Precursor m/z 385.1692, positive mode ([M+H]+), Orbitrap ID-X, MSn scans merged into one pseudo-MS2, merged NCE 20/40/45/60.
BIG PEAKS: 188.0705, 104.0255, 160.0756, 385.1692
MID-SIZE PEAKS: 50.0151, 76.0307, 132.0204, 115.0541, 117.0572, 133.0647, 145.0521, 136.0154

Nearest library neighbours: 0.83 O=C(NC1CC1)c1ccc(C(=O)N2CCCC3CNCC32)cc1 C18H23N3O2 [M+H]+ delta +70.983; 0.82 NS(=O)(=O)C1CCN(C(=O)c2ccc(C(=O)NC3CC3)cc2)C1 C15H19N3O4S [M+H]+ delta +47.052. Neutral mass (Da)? 384.1620. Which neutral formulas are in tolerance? C20H24N4O2S (-0.2 ppm), C17H25FN4O3S (-3.2 ppm), C22H25ClN2O2 (+3.8 ppm), C18H29N2O3PS (-4.5 ppm); 49 CHNOPSFCl formulas within 5 ppm. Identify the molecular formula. C20H24N4O2S. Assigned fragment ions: 188.0705 C11H10NO2+, 160.0756 C10H10NO+, 104.0255 C7H4O+. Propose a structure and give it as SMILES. c1cc(C(=O)N2CCN(c3nc(C)cs3)C(C)C2)ccc1C(=O)NC1CC1.
